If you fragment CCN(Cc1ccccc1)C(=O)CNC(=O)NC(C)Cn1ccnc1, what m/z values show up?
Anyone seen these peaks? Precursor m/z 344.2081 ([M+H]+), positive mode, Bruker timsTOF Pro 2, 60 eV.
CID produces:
Abundant: 91.055	113.071. Less abundant: 70.066	84.045. Low abundance: 69.045	141.066	152.082.
Collision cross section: 173.7
